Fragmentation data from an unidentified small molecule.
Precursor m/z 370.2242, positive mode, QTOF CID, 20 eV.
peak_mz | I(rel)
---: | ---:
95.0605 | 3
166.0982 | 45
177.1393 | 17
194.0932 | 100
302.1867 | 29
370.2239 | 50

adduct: [M+H]+
formula: C20H27N5O2
smiles: CC1CN(C)c2ccccc2N(C(=O)CN(C)C(=O)C(C)n2cccn2)C1
